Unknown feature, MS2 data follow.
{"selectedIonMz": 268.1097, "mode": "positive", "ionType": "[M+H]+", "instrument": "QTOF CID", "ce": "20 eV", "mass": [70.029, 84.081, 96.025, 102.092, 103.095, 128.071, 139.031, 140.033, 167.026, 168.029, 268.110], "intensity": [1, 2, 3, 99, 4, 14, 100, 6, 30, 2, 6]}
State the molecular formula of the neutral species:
C12H14FN3O3
Compound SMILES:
CC1CN(C(=O)C(=O)Nc2ccc(F)cn2)CCO1
